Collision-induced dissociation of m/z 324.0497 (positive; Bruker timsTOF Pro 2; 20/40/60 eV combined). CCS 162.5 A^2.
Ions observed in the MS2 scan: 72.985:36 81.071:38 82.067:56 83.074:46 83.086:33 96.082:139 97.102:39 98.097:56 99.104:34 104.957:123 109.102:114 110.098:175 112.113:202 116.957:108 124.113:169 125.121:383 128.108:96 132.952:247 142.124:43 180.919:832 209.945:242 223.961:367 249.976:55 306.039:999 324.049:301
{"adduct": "[M+H]+", "formula": "C12H18ClNO3S2", "groups": "alcohol; sulfonamide; thiophene; aryl chloride", "smiles": "O=S(=O)(c1sccc1Cl)N1CCCC(CCO)CC1"}
